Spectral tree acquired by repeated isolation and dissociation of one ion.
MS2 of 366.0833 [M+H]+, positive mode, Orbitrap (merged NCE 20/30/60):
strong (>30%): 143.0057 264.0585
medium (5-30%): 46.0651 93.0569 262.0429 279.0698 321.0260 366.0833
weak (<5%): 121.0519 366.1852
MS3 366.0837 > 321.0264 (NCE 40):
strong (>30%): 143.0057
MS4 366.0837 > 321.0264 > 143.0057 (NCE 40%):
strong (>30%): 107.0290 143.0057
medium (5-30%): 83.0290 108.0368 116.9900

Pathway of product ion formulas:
C17H18ClFN3OS+ -(C2H7N)-> C15H11ClFN2OS+ -(C8H6N2OS)-> C7H5ClF+
FORMULA: C17H17ClFN3OS
SMILES: CCNC(=S)NN=Cc1cccc(OCc2c(F)cccc2Cl)c1
